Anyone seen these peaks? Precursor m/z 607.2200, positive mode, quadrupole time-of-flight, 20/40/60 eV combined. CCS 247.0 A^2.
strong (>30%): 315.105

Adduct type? [2M+Na]+
Chemical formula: C11H15F3N4O2
